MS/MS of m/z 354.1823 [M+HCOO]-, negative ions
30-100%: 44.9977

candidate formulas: C19H23N3O (0.0 ppm), C16H24FN3O2 (-3.7 ppm), C12H20FN9 (+4.9 ppm); 7 CHNOPSFCl formulas within 5 ppm
formula: C19H23N3O
rdbe: 10
smiles: N(CCc1ccc(-c2ccnn2C)cc1)C(=O)C1CC=CCC1
instrument: Orbitrap ID-X
collision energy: NCE 20%
